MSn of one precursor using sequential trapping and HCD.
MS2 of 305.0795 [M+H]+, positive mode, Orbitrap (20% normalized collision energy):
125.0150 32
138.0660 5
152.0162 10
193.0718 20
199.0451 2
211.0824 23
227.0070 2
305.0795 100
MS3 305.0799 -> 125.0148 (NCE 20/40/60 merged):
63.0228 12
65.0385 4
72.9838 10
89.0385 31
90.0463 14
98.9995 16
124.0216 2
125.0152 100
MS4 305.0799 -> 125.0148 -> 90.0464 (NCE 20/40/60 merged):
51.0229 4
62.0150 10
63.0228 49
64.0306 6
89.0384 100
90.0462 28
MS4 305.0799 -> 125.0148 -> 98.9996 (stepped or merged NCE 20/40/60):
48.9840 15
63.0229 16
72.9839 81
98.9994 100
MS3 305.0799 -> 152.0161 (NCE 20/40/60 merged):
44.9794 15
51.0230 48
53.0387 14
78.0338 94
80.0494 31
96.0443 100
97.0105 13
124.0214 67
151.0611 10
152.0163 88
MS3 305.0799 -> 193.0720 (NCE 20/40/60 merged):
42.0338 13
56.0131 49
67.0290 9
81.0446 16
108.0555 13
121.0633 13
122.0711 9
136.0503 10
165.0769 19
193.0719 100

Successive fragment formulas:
C14H14ClN4O2+ -(C7H8N4O2)-> C7H6Cl+ -(Cl)-> C7H6+
C14H14ClN4O2+ -(C7H8N4O2)-> C7H6Cl+ -(C2H2)-> C5H4Cl+
C14H14ClN4O2+ -(C6H5Cl)-> C8H9N4O2+
Q: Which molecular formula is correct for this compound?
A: C14H13ClN4O2
Q: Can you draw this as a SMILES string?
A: c1(=O)n(Cc2ccccc2Cl)c(=O)c2c(ncn2C)n1C
